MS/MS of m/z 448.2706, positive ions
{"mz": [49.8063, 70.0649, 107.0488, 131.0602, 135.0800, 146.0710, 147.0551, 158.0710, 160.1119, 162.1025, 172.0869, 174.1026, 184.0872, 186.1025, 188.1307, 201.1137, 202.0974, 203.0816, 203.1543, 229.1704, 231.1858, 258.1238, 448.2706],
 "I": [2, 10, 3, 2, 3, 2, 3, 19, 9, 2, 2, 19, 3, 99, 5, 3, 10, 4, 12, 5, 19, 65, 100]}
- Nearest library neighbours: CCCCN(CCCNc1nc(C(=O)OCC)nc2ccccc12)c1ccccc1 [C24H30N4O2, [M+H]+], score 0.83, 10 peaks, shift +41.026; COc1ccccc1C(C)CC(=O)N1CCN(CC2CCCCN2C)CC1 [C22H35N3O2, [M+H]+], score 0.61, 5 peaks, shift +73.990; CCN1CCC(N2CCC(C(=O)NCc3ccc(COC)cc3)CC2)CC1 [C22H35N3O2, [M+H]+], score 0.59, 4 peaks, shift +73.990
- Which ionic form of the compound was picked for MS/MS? [M+H]+
- Neutral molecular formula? C26H33N5O2
- Can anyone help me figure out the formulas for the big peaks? 258.1238 C14H16N3O2+; 231.1858 C15H23N2+; 203.1543 C13H19N2+; 202.0974 C11H12N3O+; 186.1025 C11H12N3+; 174.1026 C10H12N3+; 158.0710 C9H8N3+; 70.0649 C4H8N+
- Suggested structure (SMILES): CCOC(=O)c1nc(NCCCN2CCN(c3cc(C)ccc3C)CC2)c2ccccc2n1
- MS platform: Orbitrap ID-X
- CE: NCE 20/45/60 merged
